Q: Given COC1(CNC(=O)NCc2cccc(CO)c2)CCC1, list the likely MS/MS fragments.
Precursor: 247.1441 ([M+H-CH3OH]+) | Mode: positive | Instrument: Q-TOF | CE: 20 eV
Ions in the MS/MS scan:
strong (>30%): 247.1448 [C14H19N2O2+] 84.0809 [C5H10N+]
medium (5-30%): 169.1017 229.1338 [C14H17N2O+] 186.1284 82.0649 [C5H8N+] 121.0646 [C8H9O+] 105.0700 [C8H9+] 67.0544 [C5H7+] 157.1017 146.0607 [C9H8NO+] 141.0694
weak (<5%): 129.0711 154.0781
Collision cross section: 156.6
